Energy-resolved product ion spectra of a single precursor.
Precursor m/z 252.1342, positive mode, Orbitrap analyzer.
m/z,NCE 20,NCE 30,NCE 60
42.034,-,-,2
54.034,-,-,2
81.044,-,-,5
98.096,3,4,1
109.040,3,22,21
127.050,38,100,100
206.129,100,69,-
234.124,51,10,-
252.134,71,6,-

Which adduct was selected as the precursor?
[M+H]+
Annotated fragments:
234.124 C12H16N3O2+; 206.129 C11H16N3O+; 109.040 C5H5N2O+
Which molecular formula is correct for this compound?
C12H17N3O3
Predicted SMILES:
Cn1cnc(C(=O)N2CCCC(C)(C(=O)O)C2)c1
